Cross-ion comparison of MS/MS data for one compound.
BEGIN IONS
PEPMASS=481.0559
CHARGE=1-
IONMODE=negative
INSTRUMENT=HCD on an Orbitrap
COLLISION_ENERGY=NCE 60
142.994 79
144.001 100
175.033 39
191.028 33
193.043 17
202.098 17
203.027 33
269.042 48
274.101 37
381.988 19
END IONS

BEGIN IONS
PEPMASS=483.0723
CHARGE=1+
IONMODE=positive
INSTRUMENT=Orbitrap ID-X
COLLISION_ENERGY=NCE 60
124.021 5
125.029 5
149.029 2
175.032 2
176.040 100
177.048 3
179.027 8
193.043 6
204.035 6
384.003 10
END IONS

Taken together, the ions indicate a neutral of 482.0632 from 481.0559 as [M-H]-, 482.0650 from 483.0723 as [M+H]+.
- From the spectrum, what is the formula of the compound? C20H20ClFN4O3S2
- Identify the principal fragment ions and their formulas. from the [M+H]+ precursor, 384.003 C15H12ClFN3O2S2+; 193.043 C9H9N2OS+; 176.040 C9H8N2S+
- Report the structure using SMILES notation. Cc1csc(-c2cc(S(=O)(=O)Nc3cc(F)ccc3Cl)cn2CC(=O)N2CCCC2)n1
